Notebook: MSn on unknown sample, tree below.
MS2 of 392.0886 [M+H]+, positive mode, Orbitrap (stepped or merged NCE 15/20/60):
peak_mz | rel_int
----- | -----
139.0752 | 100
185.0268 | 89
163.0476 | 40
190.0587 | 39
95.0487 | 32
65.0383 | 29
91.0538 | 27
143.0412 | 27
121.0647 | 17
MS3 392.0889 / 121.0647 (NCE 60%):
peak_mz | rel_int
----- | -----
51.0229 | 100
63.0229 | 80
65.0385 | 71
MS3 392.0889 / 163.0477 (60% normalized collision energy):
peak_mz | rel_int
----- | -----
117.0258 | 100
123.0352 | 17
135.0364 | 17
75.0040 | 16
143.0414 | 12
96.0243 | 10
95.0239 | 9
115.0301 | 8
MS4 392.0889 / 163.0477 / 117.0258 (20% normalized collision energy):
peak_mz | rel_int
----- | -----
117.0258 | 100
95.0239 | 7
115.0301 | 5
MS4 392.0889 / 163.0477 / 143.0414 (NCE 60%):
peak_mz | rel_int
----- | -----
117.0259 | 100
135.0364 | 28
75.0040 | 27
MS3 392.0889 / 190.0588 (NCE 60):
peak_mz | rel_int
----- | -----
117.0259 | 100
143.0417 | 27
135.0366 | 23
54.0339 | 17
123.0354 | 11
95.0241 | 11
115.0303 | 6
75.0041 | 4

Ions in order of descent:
C15H17F3N3O4S+, minus C7H8F3N3O3S gives C8H9O+
C15H17F3N3O4S+, minus C9H11NO4S gives C6H6F3N2+, minus C2H3F gives C4H3F2N2+
C15H17F3N3O4S+, minus C9H11NO4S gives C6H6F3N2+, minus FH gives C6H5F2N2+
C15H17F3N3O4S+, minus C8H10O4S gives C7H7F3N3+
{"formula": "C15H16F3N3O4S", "smiles": "CCOc1cccc(S(=O)(=O)NC(=O)C(C)n2ccc(C(F)(F)F)n2)c1"}
